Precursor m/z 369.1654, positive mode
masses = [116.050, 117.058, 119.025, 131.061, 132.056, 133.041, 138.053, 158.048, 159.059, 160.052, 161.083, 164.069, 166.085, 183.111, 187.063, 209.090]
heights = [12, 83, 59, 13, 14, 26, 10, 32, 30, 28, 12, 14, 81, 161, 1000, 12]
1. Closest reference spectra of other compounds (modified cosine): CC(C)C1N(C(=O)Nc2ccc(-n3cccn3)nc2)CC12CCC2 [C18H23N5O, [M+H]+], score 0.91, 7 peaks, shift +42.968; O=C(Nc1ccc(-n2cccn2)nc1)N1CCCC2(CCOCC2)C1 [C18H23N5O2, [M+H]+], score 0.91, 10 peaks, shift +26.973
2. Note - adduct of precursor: [M+H]+
3. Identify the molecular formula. C16H19F3N6O
4. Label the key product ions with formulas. 187.063 C9H7N4O+, 183.111 C7H14F3N2+, 166.085 C7H11F3N+, 119.025 C6H3N2O+
5. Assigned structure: O=C(NCC1CCN(CC(F)(F)F)C1)Nc1ccc(-n2cccn2)nc1
6. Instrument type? Bruker timsTOF Pro 2
7. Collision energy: 20/40/60 eV combined
8. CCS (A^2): 186.9
